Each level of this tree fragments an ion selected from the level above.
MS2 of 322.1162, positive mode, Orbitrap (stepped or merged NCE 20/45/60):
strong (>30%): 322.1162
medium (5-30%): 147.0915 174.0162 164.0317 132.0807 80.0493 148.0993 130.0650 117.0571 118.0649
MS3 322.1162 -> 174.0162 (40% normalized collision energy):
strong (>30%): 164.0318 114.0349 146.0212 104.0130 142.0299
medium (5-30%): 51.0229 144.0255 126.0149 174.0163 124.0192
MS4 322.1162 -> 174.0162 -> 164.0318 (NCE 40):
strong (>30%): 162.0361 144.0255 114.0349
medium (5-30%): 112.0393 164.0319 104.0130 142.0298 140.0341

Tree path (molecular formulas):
C16H15F3N3O+ -(C9H12N2)-> C7H3F3NO+
Adduct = [M+H]+
Formula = C16H14F3N3O
Smiles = FC(F)(F)c1ccc(C(=O)N2CCCC2c2cccnc2)cn1
